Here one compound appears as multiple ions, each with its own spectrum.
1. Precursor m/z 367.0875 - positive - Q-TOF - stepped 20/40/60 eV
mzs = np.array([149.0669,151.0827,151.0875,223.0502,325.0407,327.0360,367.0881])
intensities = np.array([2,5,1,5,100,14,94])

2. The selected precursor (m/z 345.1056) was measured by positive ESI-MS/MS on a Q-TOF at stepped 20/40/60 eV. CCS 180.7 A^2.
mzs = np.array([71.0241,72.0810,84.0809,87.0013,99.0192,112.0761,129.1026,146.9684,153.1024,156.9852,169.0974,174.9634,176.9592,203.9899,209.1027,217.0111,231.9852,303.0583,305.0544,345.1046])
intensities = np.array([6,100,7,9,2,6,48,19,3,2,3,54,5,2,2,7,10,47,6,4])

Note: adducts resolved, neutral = 344.0983 from 367.0875 as [M+Na]+; 344.0983 from 345.1056 as [M+H]+.
formula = C13H20N4O3S2
fragments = from the [M+Na]+ precursor, 325.0407 C10H14N4NaO3S2+
smiles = CC(C)Oc1nnc(SCC(=O)NCC(=O)N2CCCC2)s1
